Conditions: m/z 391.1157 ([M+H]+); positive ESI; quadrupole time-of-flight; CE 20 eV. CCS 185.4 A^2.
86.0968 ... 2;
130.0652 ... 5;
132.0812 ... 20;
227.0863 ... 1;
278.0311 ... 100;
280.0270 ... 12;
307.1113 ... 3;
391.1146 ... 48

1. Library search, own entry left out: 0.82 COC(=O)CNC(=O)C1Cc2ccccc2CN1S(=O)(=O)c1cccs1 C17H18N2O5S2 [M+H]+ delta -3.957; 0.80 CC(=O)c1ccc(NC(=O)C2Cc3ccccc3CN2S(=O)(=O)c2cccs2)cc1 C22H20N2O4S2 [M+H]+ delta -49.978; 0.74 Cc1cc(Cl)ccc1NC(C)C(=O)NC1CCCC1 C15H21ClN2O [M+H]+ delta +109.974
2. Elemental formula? C19H22N2O3S2
3. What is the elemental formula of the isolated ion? C19H23N2O3S2+
4. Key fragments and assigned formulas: 278.0311 C13H12NO2S2+; 132.0812 C9H10N+; 130.0652 C9H8N+
5. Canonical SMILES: O=C(NCC1CCC1)C1Cc2ccccc2CN1S(=O)(=O)c1cccs1
